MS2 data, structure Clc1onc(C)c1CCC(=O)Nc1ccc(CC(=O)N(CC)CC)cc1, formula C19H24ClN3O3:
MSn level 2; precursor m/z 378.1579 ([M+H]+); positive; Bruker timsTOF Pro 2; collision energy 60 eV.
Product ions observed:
[72.0445]=12
[74.0967]=25
[106.0655]=100
[130.0657]=15
[143.0732]=20
[144.0813]=47
[171.0917]=11
[172.0763]=20
Collision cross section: 182.3
